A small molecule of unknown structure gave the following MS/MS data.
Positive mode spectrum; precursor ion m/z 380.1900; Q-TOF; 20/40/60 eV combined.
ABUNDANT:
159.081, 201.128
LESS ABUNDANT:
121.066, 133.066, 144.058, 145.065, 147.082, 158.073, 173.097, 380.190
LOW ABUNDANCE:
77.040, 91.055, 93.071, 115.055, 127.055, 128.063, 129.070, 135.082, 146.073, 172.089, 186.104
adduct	[M+H]+
formula	C20H29NO4S
smiles	COc1ccc(C2(C(=O)NC(C)CCS(C)(=O)=O)CC3(CCC3)C2)cc1
